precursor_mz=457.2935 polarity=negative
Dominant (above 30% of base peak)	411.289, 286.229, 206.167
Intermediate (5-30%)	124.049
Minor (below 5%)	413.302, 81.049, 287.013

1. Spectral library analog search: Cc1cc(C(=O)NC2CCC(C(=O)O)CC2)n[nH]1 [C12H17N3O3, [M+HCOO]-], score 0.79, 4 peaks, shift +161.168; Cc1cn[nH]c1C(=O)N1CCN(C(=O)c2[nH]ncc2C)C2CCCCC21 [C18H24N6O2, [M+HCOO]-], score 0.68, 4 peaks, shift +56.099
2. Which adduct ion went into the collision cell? [M+HCOO]-
3. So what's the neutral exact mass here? 412.2951
4. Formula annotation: C23H36N6O
5. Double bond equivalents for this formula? 9
6. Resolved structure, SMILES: Cn1cc(C(=O)NCC2CCN(c3cc(C(C)(C)C)nc(C(C)(C)C)n3)CC2)cn1
7. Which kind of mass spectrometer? Bruker timsTOF Pro 2
8. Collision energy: 40 eV
9. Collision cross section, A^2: 228.8
